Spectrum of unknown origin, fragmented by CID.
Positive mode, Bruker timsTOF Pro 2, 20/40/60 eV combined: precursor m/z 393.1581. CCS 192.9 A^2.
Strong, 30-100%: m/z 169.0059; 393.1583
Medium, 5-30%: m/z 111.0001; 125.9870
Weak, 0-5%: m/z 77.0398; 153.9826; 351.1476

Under [M+H]+, neutral M equals 393.1581 - 1.0073 = 392.1508 Da.
Formula: C20H25ClN2O4, +1.4 ppm, RDBE 9 (one of 135 candidates at 10 ppm).
The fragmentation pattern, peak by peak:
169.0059 C8H6ClO2+, loss of C12H20N2O2
125.9870 C6H3ClO+, loss of C14H23N2O3
111.0001 C6H4Cl+, loss of C14H22N2O4
Output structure COc1cc(Cl)ccc1C(=O)N1CCC2(CC1)CN(C(C)=O)C1COCC12, formula C20H25ClN2O4.
